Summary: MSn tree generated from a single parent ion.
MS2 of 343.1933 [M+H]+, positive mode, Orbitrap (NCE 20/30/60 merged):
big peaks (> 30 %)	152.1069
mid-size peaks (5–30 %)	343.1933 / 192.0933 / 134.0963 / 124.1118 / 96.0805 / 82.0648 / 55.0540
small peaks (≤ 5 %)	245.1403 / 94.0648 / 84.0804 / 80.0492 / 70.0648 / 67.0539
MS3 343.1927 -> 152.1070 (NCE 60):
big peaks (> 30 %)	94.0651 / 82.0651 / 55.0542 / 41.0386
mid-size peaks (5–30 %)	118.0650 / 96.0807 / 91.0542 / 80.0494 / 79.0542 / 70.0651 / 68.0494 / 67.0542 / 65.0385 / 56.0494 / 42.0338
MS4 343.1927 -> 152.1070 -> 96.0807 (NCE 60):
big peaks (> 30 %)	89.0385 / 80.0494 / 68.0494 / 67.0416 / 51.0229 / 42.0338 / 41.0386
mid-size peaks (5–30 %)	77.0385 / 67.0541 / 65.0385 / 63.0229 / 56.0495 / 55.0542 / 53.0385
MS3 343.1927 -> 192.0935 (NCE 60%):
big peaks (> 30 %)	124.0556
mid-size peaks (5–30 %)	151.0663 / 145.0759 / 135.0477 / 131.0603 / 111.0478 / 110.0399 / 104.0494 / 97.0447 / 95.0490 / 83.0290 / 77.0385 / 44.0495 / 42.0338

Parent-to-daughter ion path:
C19H24FN4O+ -(C10H10FN3)-> C9H14NO+ -(C3H4O)-> C6H10N+
C19H24FN4O+ -(C9H13NO)-> C10H11FN3+
Q: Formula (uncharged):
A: C19H23FN4O
Q: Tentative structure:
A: Cc1cc(NC(=O)C2CCN(C3CC3)CC2)n(-c2ccccc2F)n1
Q: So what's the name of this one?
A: 1-cyclopropyl-N-[1-(2-fluorophenyl)-3-methyl-1H-pyrazol-5-yl]piperidine-4-carboxamide
